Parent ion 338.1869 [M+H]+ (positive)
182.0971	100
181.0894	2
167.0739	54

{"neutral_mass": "337.1790", "candidate_formulas": "C17H24FN3O3 (-1.6 ppm), C20H23N3O2 (+1.8 ppm), C17H27N3O2S (-8.2 ppm), C14H28ClN3O4 (+8.3 ppm); 29 CHNOPSFCl formulas within 10 ppm", "formula": "C20H23N3O2", "fragments": "182.0971 C13H12N+, 167.0739 C12H9N+", "smiles": "Cc1ccc(C(NC(=O)C2CCCCC(=O)N2)c2ccccn2)cc1", "instrument": "Bruker timsTOF Pro 2", "collision_energy": "40 eV", "ccs": "184.6"}
